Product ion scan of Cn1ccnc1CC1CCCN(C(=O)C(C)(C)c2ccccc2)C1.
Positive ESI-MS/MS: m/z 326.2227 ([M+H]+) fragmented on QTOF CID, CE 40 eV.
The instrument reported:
-----
91.055:34.8
119.086:100.0
121.077:2.7
136.100:2.1
163.124:4.8
180.151:64.2
326.223:30.2
-----
Collision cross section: 179.2
